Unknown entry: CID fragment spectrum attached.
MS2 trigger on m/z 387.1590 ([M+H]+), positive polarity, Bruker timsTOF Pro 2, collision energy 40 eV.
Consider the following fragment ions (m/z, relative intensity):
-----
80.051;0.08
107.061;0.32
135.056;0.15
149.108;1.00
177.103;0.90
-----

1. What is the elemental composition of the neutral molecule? C20H23ClN4O2
2. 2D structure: CCCn1ncc(C(=O)NC2CCN(c3ccc(Cl)cc3)C2=O)c1C1CC1
